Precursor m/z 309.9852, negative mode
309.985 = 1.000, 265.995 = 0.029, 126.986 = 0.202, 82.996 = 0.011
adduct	[M-H]-
formula	C12H9NO5S2
smiles	O=C(O)c1ccc(C(=O)NS(=O)(=O)c2ccccc2)s1
instrument	Orbitrap ID-X
collision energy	NCE 20%
